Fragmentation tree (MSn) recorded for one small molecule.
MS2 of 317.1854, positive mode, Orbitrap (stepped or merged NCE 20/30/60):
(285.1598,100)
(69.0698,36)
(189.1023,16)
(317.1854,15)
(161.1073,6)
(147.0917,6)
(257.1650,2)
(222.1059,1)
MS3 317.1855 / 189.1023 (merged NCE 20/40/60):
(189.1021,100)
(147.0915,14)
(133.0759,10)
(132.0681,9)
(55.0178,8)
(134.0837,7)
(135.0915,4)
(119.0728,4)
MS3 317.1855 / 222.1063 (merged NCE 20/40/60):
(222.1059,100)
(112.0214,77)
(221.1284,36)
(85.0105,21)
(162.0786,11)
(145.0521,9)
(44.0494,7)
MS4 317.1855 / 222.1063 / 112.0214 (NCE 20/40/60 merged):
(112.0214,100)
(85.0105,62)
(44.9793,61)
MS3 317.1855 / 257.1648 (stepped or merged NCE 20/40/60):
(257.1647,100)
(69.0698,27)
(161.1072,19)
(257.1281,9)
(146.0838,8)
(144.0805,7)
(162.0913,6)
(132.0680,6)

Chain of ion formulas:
C18H25N2O3+, minus C7H12O2 gives C11H13N2O+
C18H25N2O3+, minus C2H4O2 gives C16H21N2O+
adduct	[M+H]+
formula	C18H24N2O3
name	N-[1-(2-METHOXYETHYL)-2-OXO-1,2,3,4-TETRAHYDROQUINOLIN-6-YL]CYCLOPENTANECARBOXAMIDE
smiles	COCCN1C(=O)CCc2cc(NC(=O)C3CCCC3)ccc21
